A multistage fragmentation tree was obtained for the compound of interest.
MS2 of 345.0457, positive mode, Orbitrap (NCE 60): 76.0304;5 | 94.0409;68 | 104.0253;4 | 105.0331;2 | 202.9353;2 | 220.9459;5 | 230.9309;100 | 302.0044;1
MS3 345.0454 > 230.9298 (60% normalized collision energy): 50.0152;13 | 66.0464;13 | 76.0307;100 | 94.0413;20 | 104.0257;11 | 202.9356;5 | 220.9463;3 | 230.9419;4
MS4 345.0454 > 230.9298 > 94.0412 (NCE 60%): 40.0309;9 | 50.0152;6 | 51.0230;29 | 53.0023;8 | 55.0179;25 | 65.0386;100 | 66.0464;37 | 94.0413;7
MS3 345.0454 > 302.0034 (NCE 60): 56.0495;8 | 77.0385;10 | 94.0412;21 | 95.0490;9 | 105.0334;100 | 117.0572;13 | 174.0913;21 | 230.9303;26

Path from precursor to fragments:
C13H18IN2O+ -(C6H14N2)-> C7H4IO+
C13H18IN2O+ -(C2H5N)-> C11H13INO+
adduct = [M+H]+
formula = C13H17IN2O
name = (4-Ethylpiperazin-1-yl)(2-iodophenyl)methanone
smiles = CCN1CCN(C(=O)c2ccccc2I)CC1
